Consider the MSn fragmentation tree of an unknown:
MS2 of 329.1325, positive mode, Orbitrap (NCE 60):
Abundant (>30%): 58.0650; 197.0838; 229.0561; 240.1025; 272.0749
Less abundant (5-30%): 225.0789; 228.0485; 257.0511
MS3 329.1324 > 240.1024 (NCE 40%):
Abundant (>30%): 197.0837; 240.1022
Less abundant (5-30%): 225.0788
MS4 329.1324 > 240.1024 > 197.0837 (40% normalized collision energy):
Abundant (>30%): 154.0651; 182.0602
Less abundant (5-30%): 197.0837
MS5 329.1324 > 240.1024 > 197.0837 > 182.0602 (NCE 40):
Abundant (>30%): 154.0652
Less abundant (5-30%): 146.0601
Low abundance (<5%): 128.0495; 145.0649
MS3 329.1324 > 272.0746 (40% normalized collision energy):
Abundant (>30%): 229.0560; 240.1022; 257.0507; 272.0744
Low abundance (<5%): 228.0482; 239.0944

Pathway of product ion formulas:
C18H21N2O2S+ -(C3H7NS)-> C15H14NO2+ -(C2H3O)-> C13H11NO+ -(CH3)-> C12H8NO+
C18H21N2O2S+ -(C3H7N)-> C15H14NO2S+
Q: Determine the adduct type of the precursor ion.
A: [M+H]+
Q: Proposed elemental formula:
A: C18H20N2O2S
Q: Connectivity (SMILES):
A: COc1ccc2nc3ccc(OC)cc3c(SCCCN)c2c1
